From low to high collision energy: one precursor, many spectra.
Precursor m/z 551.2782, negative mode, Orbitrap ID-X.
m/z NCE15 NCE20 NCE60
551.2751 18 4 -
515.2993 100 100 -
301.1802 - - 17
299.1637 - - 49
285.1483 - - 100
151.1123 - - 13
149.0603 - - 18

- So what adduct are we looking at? [M+Cl]-
- What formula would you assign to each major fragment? 515.2993 C30H43O7-; 301.1802 C19H25O3-; 151.1123 C10H15O-; 149.0603 C9H9O2-
- Formula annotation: C30H44O7
- Based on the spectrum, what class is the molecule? Lipids and lipid-like molecules > Prenol lipids > Triterpenoids
- Biosynthetic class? Terpenoids / Triterpenoids
- Which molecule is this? Ganoderic acid A
- Inferred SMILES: CC(CC(=O)CC(C)C1CC(O)C2(C)C3=C(C(=O)CC12C)C1(C)CCC(=O)C(C)(C)C1CC3O)C(=O)O
